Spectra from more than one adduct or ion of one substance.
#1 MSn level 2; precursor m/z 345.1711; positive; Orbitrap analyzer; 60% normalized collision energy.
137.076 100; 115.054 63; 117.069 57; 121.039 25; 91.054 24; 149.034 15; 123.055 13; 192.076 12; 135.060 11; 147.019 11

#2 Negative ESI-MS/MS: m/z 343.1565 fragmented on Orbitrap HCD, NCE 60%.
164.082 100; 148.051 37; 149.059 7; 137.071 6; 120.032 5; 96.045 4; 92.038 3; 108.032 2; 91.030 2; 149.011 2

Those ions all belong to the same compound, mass 344.1638 from 345.1711 as [M+H]+; 344.1638 from 343.1565 as [M-H]-.
Which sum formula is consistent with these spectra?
C18H21FN4O2
Top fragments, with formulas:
from the [M+H]+ precursor, 137.076 C9H10F+; 121.039 C6H5N2O+; 117.069 C9H9+; 115.054 C9H7+; 91.054 C7H7+
Assigned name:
6-({[(1R)-1-(4-fluoro-2-methylphenyl)ethyl]carbamoyl}amino)-N,N-dimethylpyridine-3-carboxamide
Tentative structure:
Cc1cc(F)ccc1C(C)NC(=O)Nc1ccc(C(=O)N(C)C)cn1
